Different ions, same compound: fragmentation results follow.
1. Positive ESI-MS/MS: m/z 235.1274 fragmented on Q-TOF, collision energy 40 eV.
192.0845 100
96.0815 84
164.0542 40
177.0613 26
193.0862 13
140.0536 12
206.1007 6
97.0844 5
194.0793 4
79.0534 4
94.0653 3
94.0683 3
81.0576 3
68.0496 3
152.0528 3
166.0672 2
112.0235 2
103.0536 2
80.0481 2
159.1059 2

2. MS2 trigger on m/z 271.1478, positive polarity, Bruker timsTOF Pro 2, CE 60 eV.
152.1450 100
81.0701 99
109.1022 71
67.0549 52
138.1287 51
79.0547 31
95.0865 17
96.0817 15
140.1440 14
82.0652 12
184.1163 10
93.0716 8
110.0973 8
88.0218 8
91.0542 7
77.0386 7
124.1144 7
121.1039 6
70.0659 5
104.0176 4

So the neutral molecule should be 270.1413 from 235.1274 as [M+H-2H2O]+, 270.1405 from 271.1478 as [M+H]+.
Molecular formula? C13H22N2O2S. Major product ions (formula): from the [M+H-2H2O]+ precursor, 192.0845 C11H14NS+, 177.0613 C10H11NS+, 164.0542 C9H10NS+, 140.0536 C7H10NS+, 96.0815 C6H10N+. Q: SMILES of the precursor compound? NC(=O)CSCC(=O)N1CCC2CCCCC2C1. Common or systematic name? 2-{[2-(decahydroisoquinolin-2-yl)-2-oxoethyl]sulfanyl}acetamide.
